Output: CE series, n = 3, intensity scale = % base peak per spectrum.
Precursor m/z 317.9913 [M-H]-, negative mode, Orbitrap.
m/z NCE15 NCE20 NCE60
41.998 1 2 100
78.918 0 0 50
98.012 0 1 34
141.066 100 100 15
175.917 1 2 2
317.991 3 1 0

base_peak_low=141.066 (C6H9N2O2-); base_peak_high=41.998 (CNO-)
Product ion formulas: 141.066 C6H9N2O2-, 98.012 C3H2N2O2-, 78.918 Br-, 41.998 CNO-
Determine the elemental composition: C10H14BrN3O2S
Proposed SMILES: s1cc(Br)c(NC(=O)NC(C(N)=O)C(C)C)c1
